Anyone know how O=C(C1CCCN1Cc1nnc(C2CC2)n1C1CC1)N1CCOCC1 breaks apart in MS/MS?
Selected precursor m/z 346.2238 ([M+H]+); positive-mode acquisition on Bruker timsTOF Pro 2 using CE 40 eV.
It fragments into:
Intense (above 30% of base peak) | 100.076 [C5H10NO+]	162.103 [C9H12N3+]
Moderate (5-30%) | 197.129 [C10H17N2O2+]	231.161 [C13H19N4+]
Faint (below 5%) | 82.066 [C5H8N+]	84.082 [C5H10N+]	134.072 [C7H8N3+]
